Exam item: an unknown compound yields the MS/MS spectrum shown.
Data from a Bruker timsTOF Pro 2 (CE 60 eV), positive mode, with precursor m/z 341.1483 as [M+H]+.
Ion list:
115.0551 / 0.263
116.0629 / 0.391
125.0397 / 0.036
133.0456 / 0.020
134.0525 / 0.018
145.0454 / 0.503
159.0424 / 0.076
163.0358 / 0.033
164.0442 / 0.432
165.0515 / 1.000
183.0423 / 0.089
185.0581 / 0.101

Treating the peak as [M+H]+ leaves a neutral of 341.1483 - 1.0073 = 340.1410 Da.
Mass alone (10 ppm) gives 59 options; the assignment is C17H19F3N2O2, error +3.4 ppm, RDBE 8.
Main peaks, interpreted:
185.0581 C10H8F3+, loss of C7H12N2O2
183.0423 C10H6F3+, loss of C7H14N2O2
165.0515 C10H7F2+, loss of C7H13FN2O2
163.0358 C10H5F2+, loss of C7H15FN2O2
159.0424 C8H6F3+, loss of C9H14N2O2
Which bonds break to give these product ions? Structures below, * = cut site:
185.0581 *C1(c2cccc(C(F)(F)F)c2)CC1
183.0423 *C1(c2cccc(C(F)(F)F)c2)CC1
Candidate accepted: CC(=O)N1CCN(C(=O)C2(c3cccc(C(F)(F)F)c3)CC2)CC1, C17H19F3N2O2.
